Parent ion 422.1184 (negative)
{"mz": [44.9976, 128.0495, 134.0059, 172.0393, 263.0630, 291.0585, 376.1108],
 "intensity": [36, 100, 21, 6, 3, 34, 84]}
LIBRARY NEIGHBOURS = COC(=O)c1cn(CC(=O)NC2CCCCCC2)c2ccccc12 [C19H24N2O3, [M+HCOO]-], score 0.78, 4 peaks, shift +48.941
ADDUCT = [M+HCOO]-
FORMULA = C21H19N3O2S
NEUTRAL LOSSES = CH2O2 (formic acid from the adduct) to 376.1108
SMILES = CC(C)NC(=O)Cn1cc(C(=O)c2cc3cccnc3s2)c2ccccc21
INSTRUMENT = Orbitrap ID-X
COLLISION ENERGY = stepped or merged NCE 15/20/60
